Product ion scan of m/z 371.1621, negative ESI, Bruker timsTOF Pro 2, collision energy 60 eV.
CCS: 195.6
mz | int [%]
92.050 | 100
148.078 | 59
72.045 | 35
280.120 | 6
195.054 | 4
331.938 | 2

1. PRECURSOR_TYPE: [M+HCOO]-
2. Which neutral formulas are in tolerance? C19H22N2O3 (+2.6 ppm), C18H27ClO3 (-3.0 ppm), C17H24F2N2S (+3.3 ppm), C14H20F2N6O (-8.5 ppm); 40 CHNOPSFCl formulas within 10 ppm
3. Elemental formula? C19H22N2O3
4. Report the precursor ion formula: C20H23N2O5-
5. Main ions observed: 148.078 C9H10NO-, 92.050 C6H6N-, 72.045 C3H6NO-
6. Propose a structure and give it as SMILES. C(=O)(CC)Nc1cccc(C(=O)Nc2cccc(COCC)c2)c1
